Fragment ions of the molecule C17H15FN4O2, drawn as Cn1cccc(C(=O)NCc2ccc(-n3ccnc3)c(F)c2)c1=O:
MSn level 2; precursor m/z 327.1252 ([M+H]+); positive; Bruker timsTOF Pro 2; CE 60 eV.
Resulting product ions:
{"peaks": [[78.0342,5.9],[101.0391,8.4],[107.0295,7.5],[108.0410,13.2],[121.0455,6.1],[122.0532,4.4],[123.0483,8.5],[128.0499,7.3],[129.0563,5.3],[135.0483,7.3],[136.0398,33.5],[148.0563,42.6],[155.0607,8.8],[156.0684,14.2],[162.0590,10.8],[163.0667,8.7],[175.0672,19.3],[176.0749,100.0],[190.0785,15.1],[218.0726,45.1]]}
Ion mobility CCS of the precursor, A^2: 185.8
